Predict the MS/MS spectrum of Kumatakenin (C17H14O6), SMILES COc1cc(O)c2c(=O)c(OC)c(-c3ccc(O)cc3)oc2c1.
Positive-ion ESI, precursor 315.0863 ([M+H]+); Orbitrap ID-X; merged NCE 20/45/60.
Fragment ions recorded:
strong (>30%): 315.088 300.063
medium (5-30%): 299.055 257.044 271.060 121.028 229.050 272.068
weak (<5%): 150.031 201.055
